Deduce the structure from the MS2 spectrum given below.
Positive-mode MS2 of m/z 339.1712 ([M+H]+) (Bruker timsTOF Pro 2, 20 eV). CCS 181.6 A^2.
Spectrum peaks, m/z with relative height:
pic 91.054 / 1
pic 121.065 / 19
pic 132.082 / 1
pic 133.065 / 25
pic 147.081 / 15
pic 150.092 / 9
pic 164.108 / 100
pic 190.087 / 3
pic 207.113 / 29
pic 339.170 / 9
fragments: 207.113 C11H15N2O2+; 164.108 C10H14NO+; 133.065 C9H9O+
formula: C20H22N2O3
smiles: COc1ccccc1C1CC1NC(=O)NC1c2ccccc2CC1O
